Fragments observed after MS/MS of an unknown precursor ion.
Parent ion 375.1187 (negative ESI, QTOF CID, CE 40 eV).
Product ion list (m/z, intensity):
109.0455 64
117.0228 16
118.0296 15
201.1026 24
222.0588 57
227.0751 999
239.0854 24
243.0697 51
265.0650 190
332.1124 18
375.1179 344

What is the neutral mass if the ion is [M-H]-? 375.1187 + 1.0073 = 376.1260 Da.
128 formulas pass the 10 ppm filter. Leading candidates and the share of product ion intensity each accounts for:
C17H15F3N6O +0.1 ppm, 100%
C19H21FN2O3S +0.8 ppm, 100%
C11H17FN8O6 +1.2 ppm, 100%
C14H16F4N6O2 -3.0 ppm, 100%
No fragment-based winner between C19H21FN2O3S and C17H15F3N6O; C19H21FN2O3S is assigned (+0.8 ppm, RDBE 10).
Fragment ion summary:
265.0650 C12H13N2O3S-, loss of C7H7F
222.0588 C11H12NO2S-, loss of C8H8FNO
109.0455 C7H6F-, loss of C12H14N2O3S
Fragments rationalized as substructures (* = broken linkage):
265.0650 *C(=O)Nc1ccc(S(=O)(=O)NC2CCCC2)cc1
222.0588 *c1ccc(S(=O)(=O)NC2CCCC2)cc1
109.0455 *c1cc(F)ccc1C
On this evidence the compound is N-[4-(cyclopentylsulfamoyl)phenyl]-5-fluoro-2-methylbenzamide (C19H21FN2O3S), SMILES Cc1ccc(F)cc1C(=O)Nc1ccc(S(=O)(=O)NC2CCCC2)cc1.
